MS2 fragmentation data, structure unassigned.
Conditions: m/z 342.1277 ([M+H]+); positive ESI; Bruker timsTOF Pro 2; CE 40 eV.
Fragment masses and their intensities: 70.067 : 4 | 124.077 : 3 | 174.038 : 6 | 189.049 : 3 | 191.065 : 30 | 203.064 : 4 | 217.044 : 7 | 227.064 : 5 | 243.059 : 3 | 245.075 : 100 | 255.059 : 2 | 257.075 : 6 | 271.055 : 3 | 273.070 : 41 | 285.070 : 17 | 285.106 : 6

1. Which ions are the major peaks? 285.070 C15H13N2O2S+, 273.070 C14H13N2O2S+, 245.075 C13H13N2OS+, 217.044 C11H9N2OS+, 191.065 C10H11N2S+
2. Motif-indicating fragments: 70.067 = pyrrolinium (proline/pyrrolidine immonium)
3. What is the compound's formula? C18H19N3O2S
4. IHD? 11
5. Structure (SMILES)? Cc1csc(-c2cccc(NC(=O)C3CC(=O)N(C4CC4)C3)c2)n1
